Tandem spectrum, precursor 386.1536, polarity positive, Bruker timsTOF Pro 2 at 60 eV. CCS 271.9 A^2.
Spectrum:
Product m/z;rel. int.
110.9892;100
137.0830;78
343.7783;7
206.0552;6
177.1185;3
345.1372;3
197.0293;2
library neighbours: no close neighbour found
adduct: [M+H]+
candidate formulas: C20H23N3O3S (+0.8 ppm), C23H19F4N (+2.5 ppm), C15H24ClN7OS (+3.0 ppm), C19H22F3NO4 (-9.8 ppm); 102 CHNOPSFCl formulas within 10 ppm
formula: C20H23N3O3S
smiles: CC(NC(=O)c1cccs1)C(=O)N1CCC(C(=O)Nc2ccccc2)CC1
name: N-phenyl-1-{2-[(thiophen-2-yl)formamido]propanoyl}piperidine-4-carboxamide
